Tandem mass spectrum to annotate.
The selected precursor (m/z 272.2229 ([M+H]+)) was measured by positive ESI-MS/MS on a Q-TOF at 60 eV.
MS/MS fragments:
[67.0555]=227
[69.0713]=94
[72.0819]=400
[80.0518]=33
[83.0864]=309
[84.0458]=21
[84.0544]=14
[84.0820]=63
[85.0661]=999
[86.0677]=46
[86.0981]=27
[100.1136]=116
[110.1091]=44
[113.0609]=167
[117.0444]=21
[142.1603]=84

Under [M+H]+, neutral M equals 272.2229 - 1.0073 = 271.2156 Da.
Neutral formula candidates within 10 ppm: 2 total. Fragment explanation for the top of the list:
C15H29NO3 +3.2 ppm, 96%
C13H26FN5 -5.9 ppm, 52%
Result: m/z 85.0661 explained (C5H9O+, C15H29NO3); not explained (C13H26FN5).
Consensus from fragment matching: C15H29NO3 (+3.2 ppm error, RDBE 2).
Annotated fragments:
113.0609 C6H9O2+, loss of C9H21NO
100.1136 C6H14N+, loss of C9H16O3
85.0661 C5H9O+, loss of C10H21NO2
83.0864 C6H11+, loss of C9H19NO3
72.0819 C4H10N+, loss of C11H20O3
69.0713 C5H9+, loss of C10H21NO3
67.0555 C5H7+, loss of C10H23NO3
Substructure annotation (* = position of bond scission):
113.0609 *C(=O)C1CCCOC1
85.0661 *C1CCCOC1
72.0819 *NC(*)C(C)C
69.0713 *CC(*)C(C)C
Answer: C15H29NO3, CC(C)C(CO)C(NC(=O)C1CCCOC1)C(C)C
A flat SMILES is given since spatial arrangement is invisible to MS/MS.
